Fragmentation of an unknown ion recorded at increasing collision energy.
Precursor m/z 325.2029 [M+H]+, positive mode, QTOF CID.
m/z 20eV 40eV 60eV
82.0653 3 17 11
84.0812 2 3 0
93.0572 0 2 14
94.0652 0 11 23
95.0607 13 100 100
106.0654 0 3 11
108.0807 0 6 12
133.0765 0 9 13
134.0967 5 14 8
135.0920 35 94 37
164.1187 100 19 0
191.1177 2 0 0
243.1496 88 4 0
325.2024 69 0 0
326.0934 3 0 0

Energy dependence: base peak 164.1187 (C9H14N3+) at low CE -> 95.0607 (C5H7N2+) at high CE.
1. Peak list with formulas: 243.1496 C15H19N2O+; 164.1187 C9H14N3+; 135.0920 C8H11N2+; 134.0967 C9H12N+; 133.0765 C8H9N2+; 108.0807 C7H10N+; 106.0654 C7H8N+; 95.0607 C5H7N2+
2. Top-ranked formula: C19H24N4O
3. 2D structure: CC1Cc2ccccc2N1C(=O)CN1CCCC1c1cnn(C)c1
